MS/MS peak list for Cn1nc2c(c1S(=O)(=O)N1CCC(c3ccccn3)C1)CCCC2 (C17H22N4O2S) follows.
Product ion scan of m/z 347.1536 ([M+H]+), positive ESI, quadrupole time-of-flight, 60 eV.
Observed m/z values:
118.0655 = 999 = C8H8N+ / 106.0656 = 870 = C7H8N+ / 120.0801 = 298 = C8H10N+ / 119.0639 = 295 / 147.0921 = 244 = C9H11N2+ / 93.0481 = 226 / 117.0578 = 213 = C8H7N+ / 94.0658 = 164 = C6H8N+
CCS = 181.3
